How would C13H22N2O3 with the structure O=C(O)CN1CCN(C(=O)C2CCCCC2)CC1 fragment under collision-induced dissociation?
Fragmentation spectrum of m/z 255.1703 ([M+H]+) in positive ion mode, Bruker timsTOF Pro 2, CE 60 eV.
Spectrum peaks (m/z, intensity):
productMz <- c(70.0657, 83.0612, 83.0859, 84.0686, 85.0762, 86.0844, 99.0922, 102.0555, 145.0976)
intensity <- c(0.13, 0.17, 0.84, 0.34, 0.11, 0.02, 1.00, 0.09, 0.06)
ion <- c("C4H8N+", "C4H7N2+", "C6H11+", "C4H8N2+", "C4H9N2+", "C4H10N2+", "C5H11N2+", "C4H8NO2+", "C6H13N2O2+")
